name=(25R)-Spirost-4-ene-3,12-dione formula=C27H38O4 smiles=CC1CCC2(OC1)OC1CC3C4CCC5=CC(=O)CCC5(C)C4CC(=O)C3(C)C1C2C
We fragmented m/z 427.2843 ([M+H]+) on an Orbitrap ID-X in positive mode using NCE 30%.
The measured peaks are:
#Peak m/z	norm. int. (%)	label
69.070	80	C5H9+
97.065	86	C6H9O+
295.208	91	C21H27O+
313.218	89	C21H29O2+
409.277	100	C27H37O3+
427.286	90	C27H39O4+
